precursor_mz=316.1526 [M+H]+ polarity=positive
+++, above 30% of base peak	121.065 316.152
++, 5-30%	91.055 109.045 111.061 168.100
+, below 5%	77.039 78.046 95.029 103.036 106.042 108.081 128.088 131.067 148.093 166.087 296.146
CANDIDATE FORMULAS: C8H23Cl2N9 (-0.1 ppm), C16H20F3NO2 (+2.3 ppm), C8H19F2N7O4 (-4.2 ppm); 38 CHNOPSFCl formulas within 10 ppm
FORMULA: C16H20F3NO2
SMILES: COc1ccc(CC(=O)NC2CCCCC2C(F)(F)F)cc1
INSTRUMENT: Bruker timsTOF Pro 2
COLLISION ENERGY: 20/40/60 eV combined
CCS: 168.5
